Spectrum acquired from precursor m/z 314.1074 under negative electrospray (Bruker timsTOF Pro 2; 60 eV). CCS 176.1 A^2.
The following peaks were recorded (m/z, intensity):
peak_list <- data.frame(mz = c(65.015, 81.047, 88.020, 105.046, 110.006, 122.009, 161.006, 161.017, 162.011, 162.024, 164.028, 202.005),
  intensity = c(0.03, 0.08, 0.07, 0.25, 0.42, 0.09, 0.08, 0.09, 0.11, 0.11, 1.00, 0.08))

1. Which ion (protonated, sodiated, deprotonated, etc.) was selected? [M-H]-
2. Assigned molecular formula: C15H17N5OS
3. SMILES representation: N(c1ncnc2sc(C)cc12)C1CCOC1c1nccn1C
